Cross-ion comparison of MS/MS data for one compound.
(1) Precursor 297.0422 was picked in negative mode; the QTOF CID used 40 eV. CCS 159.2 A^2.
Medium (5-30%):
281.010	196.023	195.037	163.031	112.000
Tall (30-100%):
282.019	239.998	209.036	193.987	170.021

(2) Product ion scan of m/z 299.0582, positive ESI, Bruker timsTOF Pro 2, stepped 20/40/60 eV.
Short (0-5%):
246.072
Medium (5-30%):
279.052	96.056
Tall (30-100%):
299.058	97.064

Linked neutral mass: 298.0495 from 297.0422 as [M-H]-; 298.0509 from 299.0582 as [M+H]+
Q: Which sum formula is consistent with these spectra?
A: C12H9F3N4S
Q: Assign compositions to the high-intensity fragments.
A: from the [M+H]+ precursor, 279.052 C12H9F2N4S+, 97.064 C4H7N3+, 96.056 C4H6N3+
Q: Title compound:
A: 4-{[(4-methyl-4H-1,2,4-triazol-3-yl)methyl]sulfanyl}-2-(trifluoromethyl)benzonitrile
Q: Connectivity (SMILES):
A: Cn1cnnc1CSc1ccc(C#N)c(C(F)(F)F)c1
